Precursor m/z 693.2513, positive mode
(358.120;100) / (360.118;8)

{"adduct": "[2M+Na]+", "formula": "C16H21N3O3S", "instrument": "Bruker timsTOF Pro 2", "collision_energy": "20 eV", "ccs": "247.3"}
